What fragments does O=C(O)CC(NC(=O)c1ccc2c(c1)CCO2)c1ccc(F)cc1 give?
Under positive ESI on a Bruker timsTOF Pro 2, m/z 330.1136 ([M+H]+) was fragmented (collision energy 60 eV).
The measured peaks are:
147.045,100 C9H7O2+ / 91.055,53 / 119.050,35 / 97.046,27 C6H6F+ / 125.041,11 / 121.066,6 / 77.039,6 / 103.055,3
Collision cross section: 177.9
